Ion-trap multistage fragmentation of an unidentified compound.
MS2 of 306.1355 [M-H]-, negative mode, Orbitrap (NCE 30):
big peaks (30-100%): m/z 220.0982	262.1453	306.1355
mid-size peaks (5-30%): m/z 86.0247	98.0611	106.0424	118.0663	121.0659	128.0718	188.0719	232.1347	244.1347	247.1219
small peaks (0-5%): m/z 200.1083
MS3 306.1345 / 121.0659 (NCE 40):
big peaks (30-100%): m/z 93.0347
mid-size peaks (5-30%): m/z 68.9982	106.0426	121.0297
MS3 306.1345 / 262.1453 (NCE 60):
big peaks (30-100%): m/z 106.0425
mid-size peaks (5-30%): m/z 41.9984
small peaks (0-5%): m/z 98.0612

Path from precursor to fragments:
C16H20NO5-, minus C8H11NO4 gives C8H9O-
C16H20NO5-, minus CO2 gives C15H20NO3-
{"formula": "C16H21NO5", "smiles": "COc1cc(C(=O)O)ccc1CCNC(=O)C1(C)CCCO1"}
